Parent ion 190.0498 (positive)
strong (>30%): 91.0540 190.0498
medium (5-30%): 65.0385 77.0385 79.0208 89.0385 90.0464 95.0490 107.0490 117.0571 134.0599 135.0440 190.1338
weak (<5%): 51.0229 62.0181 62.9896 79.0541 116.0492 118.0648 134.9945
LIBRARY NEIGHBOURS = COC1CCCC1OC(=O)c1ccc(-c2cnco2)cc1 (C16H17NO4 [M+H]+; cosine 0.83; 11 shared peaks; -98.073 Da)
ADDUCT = [M+H]+
CANDIDATE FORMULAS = C10H7NO3 (-0.4 ppm), C8H9F2NS (+0.8 ppm), C5H8ClN5O (+4.2 ppm)
FORMULA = C10H7NO3
FRAGMENTS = 117.0571 C8H7N+, 107.0490 C7H7O+, 89.0385 C7H5+
DIAGNOSTIC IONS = 77.0385 = phenyl
SMILES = c1cc(-c2cnco2)ccc1C(=O)O
NAME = 4-(1,3-Oxazol-5-yl)benzoic Acid
INSTRUMENT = Orbitrap ID-X, MSn scans merged into one pseudo-MS2
COLLISION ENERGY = NCE 20/40/45/60 merged
